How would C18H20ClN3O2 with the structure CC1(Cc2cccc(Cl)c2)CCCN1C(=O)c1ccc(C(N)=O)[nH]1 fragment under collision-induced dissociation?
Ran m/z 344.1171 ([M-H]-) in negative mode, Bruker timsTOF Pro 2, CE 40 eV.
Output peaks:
66.034 4
91.028 17
109.040 100
136.026 3
152.047 62
218.093 32
326.108 7
344.117 85
CCS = 191.1
